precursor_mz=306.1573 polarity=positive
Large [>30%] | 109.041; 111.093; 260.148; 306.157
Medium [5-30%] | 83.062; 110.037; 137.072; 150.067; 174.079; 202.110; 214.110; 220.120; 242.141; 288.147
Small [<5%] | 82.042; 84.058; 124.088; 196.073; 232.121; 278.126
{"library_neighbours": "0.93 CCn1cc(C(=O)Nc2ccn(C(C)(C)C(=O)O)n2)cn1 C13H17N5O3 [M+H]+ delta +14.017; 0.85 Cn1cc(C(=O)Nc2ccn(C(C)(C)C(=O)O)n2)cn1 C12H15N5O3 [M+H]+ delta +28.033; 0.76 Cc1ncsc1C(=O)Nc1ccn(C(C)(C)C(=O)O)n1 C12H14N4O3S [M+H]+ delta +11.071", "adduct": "[M+H]+", "formula": "C14H19N5O3", "fragments": "288.147 C14H18N5O2+, 174.079 C8H8N5+, 137.072 C7H9N2O+, 111.093 C6H11N2+, 109.041 C5H5N2O+", "smiles": "CCn1nc(C)cc1C(=O)Nc1ccn(C(C)(C)C(=O)O)n1", "instrument": "Bruker timsTOF Pro 2", "collision_energy": "20/40/60 eV combined", "ccs": "166.2"}
